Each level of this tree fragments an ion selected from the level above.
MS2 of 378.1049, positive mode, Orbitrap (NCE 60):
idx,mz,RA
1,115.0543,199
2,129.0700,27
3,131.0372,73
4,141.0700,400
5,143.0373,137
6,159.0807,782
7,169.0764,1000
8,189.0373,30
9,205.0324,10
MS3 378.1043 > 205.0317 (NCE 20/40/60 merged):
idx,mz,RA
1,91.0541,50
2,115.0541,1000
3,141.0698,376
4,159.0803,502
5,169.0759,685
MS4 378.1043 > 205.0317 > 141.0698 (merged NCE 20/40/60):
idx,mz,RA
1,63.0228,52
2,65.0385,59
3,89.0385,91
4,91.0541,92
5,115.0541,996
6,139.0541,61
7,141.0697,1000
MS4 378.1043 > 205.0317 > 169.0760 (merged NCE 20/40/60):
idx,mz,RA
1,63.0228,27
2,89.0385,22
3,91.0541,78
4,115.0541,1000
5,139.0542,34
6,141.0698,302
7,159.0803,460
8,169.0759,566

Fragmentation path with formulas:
C18H21ClN3O2S+ -(C7H12ClN3)-> C11H9O2S+ -(O2S)-> C11H9+
Determine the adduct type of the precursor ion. [M+H]+. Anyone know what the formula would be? C18H20ClN3O2S. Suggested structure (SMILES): c1c(S(=O)(=O)NCCn2nc(C)c(Cl)c2C)ccc2cc(C)ccc12.
